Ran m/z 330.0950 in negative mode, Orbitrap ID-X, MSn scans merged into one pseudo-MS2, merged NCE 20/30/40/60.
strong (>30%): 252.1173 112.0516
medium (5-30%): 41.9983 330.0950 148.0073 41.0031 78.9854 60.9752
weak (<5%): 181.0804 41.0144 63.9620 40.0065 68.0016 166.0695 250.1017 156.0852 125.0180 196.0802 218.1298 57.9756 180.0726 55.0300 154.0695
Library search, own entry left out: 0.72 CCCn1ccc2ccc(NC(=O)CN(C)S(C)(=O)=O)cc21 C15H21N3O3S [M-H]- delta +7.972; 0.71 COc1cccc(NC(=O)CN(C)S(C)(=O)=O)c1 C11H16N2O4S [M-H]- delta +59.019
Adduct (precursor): [M-H]-
Monoisotopic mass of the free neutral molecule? 331.1024
Candidate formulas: C13H21N3O3S2 (-0.5 ppm), C12H23ClFNO4S (+0.7 ppm), C13H19ClFN5S (-3.3 ppm), C13H15F6NO2 (+4.8 ppm); 33 CHNOPSFCl formulas within 5 ppm
Elemental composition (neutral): C13H21N3O3S2
Fragment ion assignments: 252.1173 C12H18N3OS-, 148.0073 C4H6NO3S-, 78.9854 CH3O2S-, 41.9983 CNO-, 41.0031 C2HO-
Hallmark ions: 41.9983 = cyanate
Inferred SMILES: CCC1CCc2nc(NC(=O)CN(C)S(C)(=O)=O)sc2C1
